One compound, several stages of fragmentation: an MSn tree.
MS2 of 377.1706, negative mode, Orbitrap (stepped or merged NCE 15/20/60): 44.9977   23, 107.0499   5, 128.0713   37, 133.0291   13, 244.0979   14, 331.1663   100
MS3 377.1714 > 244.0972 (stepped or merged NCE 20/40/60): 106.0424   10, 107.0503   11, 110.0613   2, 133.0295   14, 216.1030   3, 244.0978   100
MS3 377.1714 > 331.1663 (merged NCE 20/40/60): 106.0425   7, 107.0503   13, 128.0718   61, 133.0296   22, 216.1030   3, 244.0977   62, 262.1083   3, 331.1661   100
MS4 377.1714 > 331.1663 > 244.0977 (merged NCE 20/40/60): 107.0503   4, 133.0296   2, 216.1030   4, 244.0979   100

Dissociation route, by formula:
C19H25N2O6- -(C5H11NO3)-> C14H14NO3-
C19H25N2O6- -(CH2O2)-> C18H23N2O4- -(C4H9NO)-> C14H14NO3-
Adduct: [M+HCOO]-
Formula: C18H24N2O4
Smiles: O=C(Cc1cccc(O)c1)N1CCC(C(=O)N2CCOCC2)CC1
